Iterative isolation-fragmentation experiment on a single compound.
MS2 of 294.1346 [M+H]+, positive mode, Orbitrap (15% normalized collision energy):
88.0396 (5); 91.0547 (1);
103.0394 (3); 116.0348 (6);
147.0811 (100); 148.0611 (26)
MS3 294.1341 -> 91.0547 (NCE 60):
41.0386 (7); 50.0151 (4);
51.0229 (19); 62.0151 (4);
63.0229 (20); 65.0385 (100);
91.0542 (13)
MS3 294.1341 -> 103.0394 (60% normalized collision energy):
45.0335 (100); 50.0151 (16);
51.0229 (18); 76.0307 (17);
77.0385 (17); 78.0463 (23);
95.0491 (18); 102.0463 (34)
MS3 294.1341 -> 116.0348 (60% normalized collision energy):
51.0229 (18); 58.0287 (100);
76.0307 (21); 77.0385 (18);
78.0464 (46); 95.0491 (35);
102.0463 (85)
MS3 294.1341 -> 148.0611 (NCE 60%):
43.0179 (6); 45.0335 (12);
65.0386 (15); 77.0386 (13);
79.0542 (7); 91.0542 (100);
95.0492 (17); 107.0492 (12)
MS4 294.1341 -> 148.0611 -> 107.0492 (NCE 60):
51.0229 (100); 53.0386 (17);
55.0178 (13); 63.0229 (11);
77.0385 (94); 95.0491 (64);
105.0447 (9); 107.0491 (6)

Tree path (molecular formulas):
C15H20NO5+ -(C8H13NO5)-> C7H7+
C15H20NO5+ -(C11H13NO2)-> C4H7O3+
C15H20NO5+ -(C11H14O2)-> C4H6NO3+
C15H20NO5+ -(C10H10O)-> C5H10NO4+
{"formula": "C15H19NO5", "smiles": "COC(=O)COCC(=O)NC1CC(C)Oc2ccccc21"}
